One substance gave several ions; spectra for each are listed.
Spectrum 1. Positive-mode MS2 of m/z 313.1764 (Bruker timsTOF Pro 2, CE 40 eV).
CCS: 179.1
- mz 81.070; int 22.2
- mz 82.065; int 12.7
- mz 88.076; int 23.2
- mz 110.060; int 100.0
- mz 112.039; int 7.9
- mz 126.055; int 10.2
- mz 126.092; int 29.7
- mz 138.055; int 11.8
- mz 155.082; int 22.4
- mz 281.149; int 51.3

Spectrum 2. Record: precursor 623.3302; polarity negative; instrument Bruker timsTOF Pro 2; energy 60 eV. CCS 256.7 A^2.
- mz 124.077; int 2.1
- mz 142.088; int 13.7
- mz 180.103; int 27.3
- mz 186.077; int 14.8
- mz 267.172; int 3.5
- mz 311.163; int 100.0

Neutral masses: 312.1691 from 313.1764 as [M+H]+, 312.1687 from 623.3302 as [2M-H]-.
Question: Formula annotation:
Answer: C15H24N2O5
Question: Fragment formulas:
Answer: from the [2M-H]- precursor, 311.163 C15H23N2O5-, 267.172 C14H23N2O3-, 180.103 C10H14NO2-, 142.088 C7H12NO2-
Question: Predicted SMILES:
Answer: O=C1CC(C(=O)NC2CCC(C(=O)O)CC2)CN1CCOC
